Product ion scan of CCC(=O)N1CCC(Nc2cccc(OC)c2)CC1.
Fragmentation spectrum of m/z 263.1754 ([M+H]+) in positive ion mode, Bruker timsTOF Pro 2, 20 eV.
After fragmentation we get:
84.0812 : 100.0 <C5H10N+>
86.0605 : 3.1 <C4H8NO+>
124.0761 : 9.4 <C7H10NO+>
128.1076 : 3.2 <C7H14NO+>
136.0762 : 25.9 <C8H10NO+>
140.1076 : 89.5 <C8H14NO+>
207.1289 : 2.1
207.1503 : 2.7 <C12H19N2O+>
263.1761 : 25.5 <C15H23N2O2+>
Ion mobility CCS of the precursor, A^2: 161.9
